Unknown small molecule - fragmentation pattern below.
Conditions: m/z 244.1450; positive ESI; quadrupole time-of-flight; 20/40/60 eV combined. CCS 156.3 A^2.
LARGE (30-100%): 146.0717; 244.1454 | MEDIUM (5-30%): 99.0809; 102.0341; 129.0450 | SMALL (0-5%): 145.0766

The [M+H]+ assignment implies a neutral mass of 244.1450 - 1.0073 = 243.1377 Da.
There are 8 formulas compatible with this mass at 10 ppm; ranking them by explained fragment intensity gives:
C14H17N3O +2.3 ppm, 100%
C7H14FN9 +8.7 ppm, 80%
C11H18FN3O2 -2.4 ppm, 10%
C12H22NO2P -4.5 ppm, 10%
Consensus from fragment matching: C14H17N3O (+2.3 ppm error, RDBE 8).
Here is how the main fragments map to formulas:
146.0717 C8H8N3+, loss of C6H10O
129.0450 C8H5N2+, loss of C6H13NO
99.0809 C6H11O+, loss of C8H7N3
Observed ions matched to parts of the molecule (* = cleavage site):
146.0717 *Nc1ncnc2ccccc12
129.0450 *c1ncnc2ccccc12
99.0809 *C(C)C1CCCO1
The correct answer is N-[1-(oxolan-2-yl)ethyl]quinazolin-4-amine, C14H17N3O, SMILES CC(Nc1ncnc2ccccc12)C1CCCO1.
